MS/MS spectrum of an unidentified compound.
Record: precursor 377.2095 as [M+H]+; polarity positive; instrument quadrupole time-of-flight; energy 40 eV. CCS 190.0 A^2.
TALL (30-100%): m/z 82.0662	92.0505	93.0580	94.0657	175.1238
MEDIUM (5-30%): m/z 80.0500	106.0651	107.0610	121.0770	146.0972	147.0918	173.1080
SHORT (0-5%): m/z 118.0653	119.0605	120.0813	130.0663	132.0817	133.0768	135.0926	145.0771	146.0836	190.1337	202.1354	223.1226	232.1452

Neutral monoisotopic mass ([M+H]+): 377.2095 - 1.0073 = 376.2022 Da
Even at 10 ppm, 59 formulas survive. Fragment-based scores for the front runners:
C18H25FN6O2 -0.2 ppm, 100%
C19H29N4O2P -1.6 ppm, 100%
C21H24N6O +2.8 ppm, 100%
C18H28N6OS -6.1 ppm, 100%
Tied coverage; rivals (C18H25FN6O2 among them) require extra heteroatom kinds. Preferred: C21H24N6O, +2.8 ppm, RDBE 13.
Here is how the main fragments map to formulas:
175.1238 C11H15N2+, loss of C10H10N4O
173.1080 C11H13N2+, loss of C10H12N4O
107.0610 C6H7N2+, loss of C15H18N4O
94.0657 C6H8N+, loss of C15H17N5O
93.0580 C6H7N+, loss of C15H18N5O
92.0505 C6H6N+, loss of C15H19N5O
82.0662 C5H8N+, loss of C16H17N5O
Taken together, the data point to c1ccccc1-c1cn(CC(=O)NC2CCN(Cc3cccnc3)CC2)nn1 (C21H24N6O).
